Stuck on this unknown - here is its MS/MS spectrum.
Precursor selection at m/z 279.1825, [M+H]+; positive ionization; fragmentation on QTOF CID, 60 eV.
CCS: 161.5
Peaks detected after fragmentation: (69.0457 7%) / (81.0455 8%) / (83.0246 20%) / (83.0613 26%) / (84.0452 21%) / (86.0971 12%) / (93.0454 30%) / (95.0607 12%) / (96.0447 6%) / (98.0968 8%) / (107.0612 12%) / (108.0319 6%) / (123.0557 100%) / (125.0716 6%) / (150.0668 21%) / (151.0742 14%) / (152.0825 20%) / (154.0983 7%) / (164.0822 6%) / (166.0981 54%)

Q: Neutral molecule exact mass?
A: 278.1743
Q: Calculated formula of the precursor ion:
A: C14H23N4O2+
Q: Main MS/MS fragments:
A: 166.0981 C8H12N3O+; 123.0557 C6H7N2O+; 93.0454 C5H5N2+; 84.0452 C4H6NO+; 83.0613 C4H7N2+
Q: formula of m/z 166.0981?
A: C8H12N3O+
Q: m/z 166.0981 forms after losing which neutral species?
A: C6H11NO
Q: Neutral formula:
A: C14H22N4O2
Q: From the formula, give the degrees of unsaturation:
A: 6
Q: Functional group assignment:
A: lactam, methoxy, aniline nitrogen, pyrimidine
Q: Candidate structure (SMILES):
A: CCCN1CCCN(c2nc(C)cc(OC)n2)CC1=O
Q: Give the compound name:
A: 4-(4-methoxy-6-methylpyrimidin-2-yl)-1-propyl-1,4-diazepan-2-one
